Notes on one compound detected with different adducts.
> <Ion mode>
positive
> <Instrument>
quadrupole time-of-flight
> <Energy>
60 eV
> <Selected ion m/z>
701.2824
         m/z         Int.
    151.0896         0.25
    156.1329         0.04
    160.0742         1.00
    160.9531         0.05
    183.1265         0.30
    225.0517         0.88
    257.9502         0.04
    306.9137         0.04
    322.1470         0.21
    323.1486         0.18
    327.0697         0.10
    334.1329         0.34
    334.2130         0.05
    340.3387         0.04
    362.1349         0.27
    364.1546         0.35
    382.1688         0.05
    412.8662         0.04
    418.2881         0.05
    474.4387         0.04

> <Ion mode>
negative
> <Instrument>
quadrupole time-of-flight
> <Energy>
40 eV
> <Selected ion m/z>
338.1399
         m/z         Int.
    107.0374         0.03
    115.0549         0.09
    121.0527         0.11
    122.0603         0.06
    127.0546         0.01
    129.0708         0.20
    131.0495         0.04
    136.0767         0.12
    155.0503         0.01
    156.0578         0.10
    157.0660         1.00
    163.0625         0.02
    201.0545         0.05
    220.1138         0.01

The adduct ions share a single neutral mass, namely 339.1466 from 701.2824 as [2M+Na]+; 339.1472 from 338.1399 as [M-H]-.
FORMULA: C20H21NO4
FRAGMENTS: from the [M-H]- precursor, 157.0660 C11H9O-, 156.0578 C11H8O-, 136.0767 C8H10NO-, 129.0708 C10H9-, 115.0549 C9H7-
NAME: 2-{[(2-methoxyphenyl)(methyl)carbamoyl]methyl}-2,3-dihydro-1H-indene-2-carboxylic acid
SMILES: COc1ccccc1N(C)C(=O)CC1(C(=O)O)Cc2ccccc2C1
